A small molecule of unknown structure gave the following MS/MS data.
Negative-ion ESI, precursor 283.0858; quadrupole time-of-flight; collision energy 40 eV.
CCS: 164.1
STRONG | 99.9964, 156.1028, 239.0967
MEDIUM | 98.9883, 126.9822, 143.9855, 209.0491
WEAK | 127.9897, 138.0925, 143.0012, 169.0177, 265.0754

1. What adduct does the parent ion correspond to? [M-H]-
2. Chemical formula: C13H17ClN2O3
3. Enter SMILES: C1CCN(C(=O)c2cc(Cl)c[nH]2)CC1CCC(=O)O
